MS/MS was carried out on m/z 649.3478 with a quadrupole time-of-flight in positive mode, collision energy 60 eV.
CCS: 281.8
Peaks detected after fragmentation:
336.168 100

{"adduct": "[2M+Na]+", "formula": "C18H23N3O2", "fragments": "336.168 C18H23N3NaO2+"}
